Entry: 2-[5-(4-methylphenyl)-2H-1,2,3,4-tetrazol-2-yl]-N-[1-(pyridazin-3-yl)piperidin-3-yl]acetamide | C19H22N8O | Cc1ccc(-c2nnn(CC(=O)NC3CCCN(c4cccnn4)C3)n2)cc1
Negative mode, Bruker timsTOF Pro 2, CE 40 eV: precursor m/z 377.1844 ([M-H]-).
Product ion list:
strong (>30%): 116.0508 131.0613
medium (5-30%): 159.0669
weak (<5%): 103.0547
